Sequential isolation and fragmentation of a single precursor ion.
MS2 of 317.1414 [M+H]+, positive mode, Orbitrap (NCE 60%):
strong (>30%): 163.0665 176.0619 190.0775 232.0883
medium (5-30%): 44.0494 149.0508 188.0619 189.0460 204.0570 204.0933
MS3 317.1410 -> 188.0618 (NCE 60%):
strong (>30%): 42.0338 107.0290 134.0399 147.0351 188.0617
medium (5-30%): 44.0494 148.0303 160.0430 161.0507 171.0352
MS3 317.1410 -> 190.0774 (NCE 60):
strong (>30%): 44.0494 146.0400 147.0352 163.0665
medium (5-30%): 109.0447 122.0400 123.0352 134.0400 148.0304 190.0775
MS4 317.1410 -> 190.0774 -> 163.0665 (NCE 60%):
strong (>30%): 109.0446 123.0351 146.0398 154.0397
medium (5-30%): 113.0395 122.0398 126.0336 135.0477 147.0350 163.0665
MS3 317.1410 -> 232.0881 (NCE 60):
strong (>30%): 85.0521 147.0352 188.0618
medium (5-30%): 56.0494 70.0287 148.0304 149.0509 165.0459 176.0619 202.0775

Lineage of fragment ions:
C16H18FN4O2+ -(C6H11NO2)-> C10H7FN3+
C16H18FN4O2+ -(C6H9NO2)-> C10H9FN3+ -(CHN)-> C9H8FN2+
C16H18FN4O2+ -(C4H7NO)-> C12H11FN3O+
1. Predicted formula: C16H17FN4O2
2. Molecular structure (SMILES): O=C(NC1CC1)C1CN(c2ncnc3ccc(F)cc23)CCO1
